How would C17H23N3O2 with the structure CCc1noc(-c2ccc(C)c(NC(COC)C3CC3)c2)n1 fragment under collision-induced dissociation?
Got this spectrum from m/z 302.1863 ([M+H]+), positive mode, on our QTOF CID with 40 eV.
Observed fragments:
65.039 18 C5H5+
67.055 100 C5H7+
79.055 11 C6H7+
99.081 15 C6H11O+
106.066 57 C7H8N+
118.065 10
121.076 11
133.077 8 C8H9N2+
134.060 50
145.077 11 C9H9N2+
146.060 7
149.072 15
157.089 4 C11H11N+
159.094 5 C10H11N2+
161.071 10 C9H9N2O+
161.108 10 C10H13N2+
187.087 4 C11H11N2O+
188.083 10 C10H10N3O+
189.090 15
204.114 23 C11H14N3O+
CCS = 178.0
